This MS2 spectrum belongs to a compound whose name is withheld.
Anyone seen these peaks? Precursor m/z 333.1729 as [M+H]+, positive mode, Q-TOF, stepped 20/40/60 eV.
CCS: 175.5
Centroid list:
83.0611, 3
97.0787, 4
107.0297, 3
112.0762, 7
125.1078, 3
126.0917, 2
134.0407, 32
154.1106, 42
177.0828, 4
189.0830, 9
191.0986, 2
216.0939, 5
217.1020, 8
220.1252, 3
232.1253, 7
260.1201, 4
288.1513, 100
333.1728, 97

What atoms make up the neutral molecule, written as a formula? C17H21FN4O2. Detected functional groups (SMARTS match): amide, tertiary amine, nitrile, benzene ring, piperazine, aryl fluoride. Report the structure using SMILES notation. N#Cc1ccc(F)c(CN2CCN(C3(C(N)=O)CCOC3)CC2)c1.
